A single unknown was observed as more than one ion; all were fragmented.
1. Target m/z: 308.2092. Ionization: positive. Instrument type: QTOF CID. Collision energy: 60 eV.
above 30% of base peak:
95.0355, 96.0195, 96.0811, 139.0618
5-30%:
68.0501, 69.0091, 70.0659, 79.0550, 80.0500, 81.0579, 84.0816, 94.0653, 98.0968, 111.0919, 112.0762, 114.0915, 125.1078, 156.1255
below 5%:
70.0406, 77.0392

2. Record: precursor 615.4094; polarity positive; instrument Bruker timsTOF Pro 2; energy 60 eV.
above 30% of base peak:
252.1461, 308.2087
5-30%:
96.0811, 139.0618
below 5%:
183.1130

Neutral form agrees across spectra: 307.2019 from 308.2092 as [M+H]+; 307.2011 from 615.4094 as [2M+H]+.
Molecular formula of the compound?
C15H25N5O2
Fragment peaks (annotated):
from the [2M+H]+ precursor, 308.2087 C15H26N5O2+; 252.1461 C11H18N5O2+; 139.0618 C5H7N4O+; 96.0811 C6H10N+
Top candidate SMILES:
CN1CCC2OCCN(C(=O)c3ncn(C(C)(C)C)n3)C2C1
